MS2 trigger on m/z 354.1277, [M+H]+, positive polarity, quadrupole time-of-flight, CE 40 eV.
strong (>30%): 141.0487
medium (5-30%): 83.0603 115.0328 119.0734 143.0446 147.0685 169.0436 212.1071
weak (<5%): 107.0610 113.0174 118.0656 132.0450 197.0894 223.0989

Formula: C19H19N3O2S
Groups: amide; thioether; benzene ring; imidazole
Smiles: O(c1ccccc1)c1ccc(NC(=O)C(C)Sc2nccn2C)cc1
